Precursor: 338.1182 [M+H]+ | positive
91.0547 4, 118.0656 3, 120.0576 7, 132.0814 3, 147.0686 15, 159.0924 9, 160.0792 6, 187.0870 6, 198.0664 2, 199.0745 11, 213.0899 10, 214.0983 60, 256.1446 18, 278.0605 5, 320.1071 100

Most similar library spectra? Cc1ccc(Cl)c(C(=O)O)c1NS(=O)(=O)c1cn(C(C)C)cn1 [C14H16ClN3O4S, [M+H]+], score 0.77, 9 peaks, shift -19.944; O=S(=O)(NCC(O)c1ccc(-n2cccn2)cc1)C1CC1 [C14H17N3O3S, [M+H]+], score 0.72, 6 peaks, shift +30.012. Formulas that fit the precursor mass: C12H17F6NO3 (-1.0 ppm), C15H19N3O4S (+3.8 ppm), C18H15F4NO (+5.8 ppm), C10H20ClN7O2S (+6.4 ppm), C10H23ClF2N3O3P (-7.2 ppm); 67 CHNOPSFCl formulas within 10 ppm. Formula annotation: C15H19N3O4S. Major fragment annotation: 320.1071 C15H18N3O3S+; 278.0605 C12H12N3O3S+; 147.0686 C9H9NO+; 118.0656 C8H8N+; 91.0547 C7H7+. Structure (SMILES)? Cc1cc(C)c(C(=O)O)c(NS(=O)(=O)c2cn(C(C)C)cn2)c1. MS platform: Bruker timsTOF Pro 2. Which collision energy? 20/40/60 eV combined.
